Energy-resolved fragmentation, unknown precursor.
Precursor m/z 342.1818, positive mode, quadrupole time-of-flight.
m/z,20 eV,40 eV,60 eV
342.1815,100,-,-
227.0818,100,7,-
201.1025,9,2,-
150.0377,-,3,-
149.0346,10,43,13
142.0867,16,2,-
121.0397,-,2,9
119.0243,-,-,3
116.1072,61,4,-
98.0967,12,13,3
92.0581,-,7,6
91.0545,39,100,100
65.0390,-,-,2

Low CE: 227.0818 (C13H11N2O2+) most intense. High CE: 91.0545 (C7H7+) most intense.
- Precursor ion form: [M+H]+
- Give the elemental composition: C19H23N3O3
- Report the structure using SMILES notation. CC(O)C1CCN(C(=O)Nc2ccnc(OCc3ccccc3)c2)C1
